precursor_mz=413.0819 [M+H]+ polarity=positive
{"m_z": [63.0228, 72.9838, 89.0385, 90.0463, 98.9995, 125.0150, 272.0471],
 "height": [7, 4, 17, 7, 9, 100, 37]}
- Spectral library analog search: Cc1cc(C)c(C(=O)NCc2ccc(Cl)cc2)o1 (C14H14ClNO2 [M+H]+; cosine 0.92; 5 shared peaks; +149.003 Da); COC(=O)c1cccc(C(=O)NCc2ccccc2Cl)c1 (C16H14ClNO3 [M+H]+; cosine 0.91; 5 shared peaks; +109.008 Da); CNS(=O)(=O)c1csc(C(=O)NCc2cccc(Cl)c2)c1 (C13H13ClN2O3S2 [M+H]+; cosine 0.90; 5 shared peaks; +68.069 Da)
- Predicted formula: C22H18Cl2N2O2
- For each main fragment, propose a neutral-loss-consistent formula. 272.0471 C15H11ClNO2+, 125.0150 C7H6Cl+, 89.0385 C7H5+
- Number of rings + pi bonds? 14
- Best-matching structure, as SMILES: O=C(NCc1ccc(Cl)cc1)c1ccccc1C(=O)NCc1ccc(Cl)cc1
- Instrument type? Orbitrap ID-X, MSn scans merged into one pseudo-MS2
- CE: NCE 15/20/40/60 merged
